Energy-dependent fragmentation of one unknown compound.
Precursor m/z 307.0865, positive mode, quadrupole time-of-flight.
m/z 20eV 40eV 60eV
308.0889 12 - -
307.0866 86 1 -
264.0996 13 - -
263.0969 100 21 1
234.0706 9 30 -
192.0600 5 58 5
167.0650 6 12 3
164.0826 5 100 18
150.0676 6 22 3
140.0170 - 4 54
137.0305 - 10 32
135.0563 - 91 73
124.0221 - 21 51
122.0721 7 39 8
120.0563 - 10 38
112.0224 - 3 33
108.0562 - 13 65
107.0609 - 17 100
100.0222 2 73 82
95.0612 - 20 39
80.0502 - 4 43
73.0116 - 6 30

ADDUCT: [M+H]+
FORMULA: C13H14N4O3S
SMILES: Cc1csc(C2CN(c3cc(C(=O)O)ncn3)CCO2)n1
